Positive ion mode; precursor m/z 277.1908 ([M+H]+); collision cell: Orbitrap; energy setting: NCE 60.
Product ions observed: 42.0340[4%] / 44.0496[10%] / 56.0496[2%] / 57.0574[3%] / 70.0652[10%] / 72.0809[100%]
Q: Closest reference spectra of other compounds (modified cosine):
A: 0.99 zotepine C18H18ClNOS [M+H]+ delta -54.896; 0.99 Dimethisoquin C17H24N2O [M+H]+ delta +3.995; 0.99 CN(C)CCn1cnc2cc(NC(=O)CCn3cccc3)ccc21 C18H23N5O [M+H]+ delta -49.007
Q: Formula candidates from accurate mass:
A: C16H24N2O2 (-0.9 ppm), C11H25ClN6 (+2.2 ppm), C9H24N8S (-3.4 ppm), C9H21FN8O (+4.7 ppm)
Q: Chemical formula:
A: C16H24N2O2
Q: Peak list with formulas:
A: 72.0809 C4H10N+; 70.0652 C4H8N+; 57.0574 C3H7N+; 44.0496 C2H6N+; 42.0340 C2H4N+
Q: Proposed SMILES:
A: CN(C)CCOc1cccc(NC(=O)C2CCCC2)c1
Q: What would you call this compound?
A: N-{3-[2-(dimethylamino)ethoxy]phenyl}cyclopentanecarboxamide
